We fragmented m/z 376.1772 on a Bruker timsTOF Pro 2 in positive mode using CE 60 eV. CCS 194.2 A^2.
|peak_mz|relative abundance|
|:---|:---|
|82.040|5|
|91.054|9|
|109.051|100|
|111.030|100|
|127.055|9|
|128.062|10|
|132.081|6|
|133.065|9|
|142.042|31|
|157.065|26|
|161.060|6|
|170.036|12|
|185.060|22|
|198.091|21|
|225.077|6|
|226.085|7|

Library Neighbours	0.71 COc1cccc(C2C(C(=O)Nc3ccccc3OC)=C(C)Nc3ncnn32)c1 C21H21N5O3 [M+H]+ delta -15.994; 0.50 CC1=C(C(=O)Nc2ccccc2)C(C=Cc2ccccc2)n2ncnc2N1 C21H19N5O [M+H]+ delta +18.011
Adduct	[M+H]+
Formula	C21H21N5O2
Fragments	225.077 C12H9N4O+; 185.060 C12H9O2+; 170.036 C9H4N3O+; 157.065 C11H9O+; 142.042 C8H4N3+; 132.081 C9H10N+; 128.062 C10H8+; 91.054 C7H7+
Diagnostic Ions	91.054 = benzyl/tropylium
Groups	amide; methoxy; benzene ring
Smiles	COc1ccc(C2C(C(=O)Nc3ccccc3C)=C(C)Nc3ncnn32)cc1
